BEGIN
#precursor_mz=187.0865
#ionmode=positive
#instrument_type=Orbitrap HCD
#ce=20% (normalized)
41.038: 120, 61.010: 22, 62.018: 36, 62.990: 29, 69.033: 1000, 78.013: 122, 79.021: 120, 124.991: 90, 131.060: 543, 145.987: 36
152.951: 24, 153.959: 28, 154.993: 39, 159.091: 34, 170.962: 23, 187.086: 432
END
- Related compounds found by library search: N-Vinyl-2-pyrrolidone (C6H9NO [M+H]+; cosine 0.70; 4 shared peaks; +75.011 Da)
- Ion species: [M+H-H2O]+
- Write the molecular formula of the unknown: C11H12N2O2
- Precursor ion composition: C11H11N2O+
- Which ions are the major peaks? 131.060 C8H7N2+, 69.033 C4H5O+, 41.038 C3H5+
- Top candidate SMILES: CC(Cn1ncc2ccccc21)C(=O)O
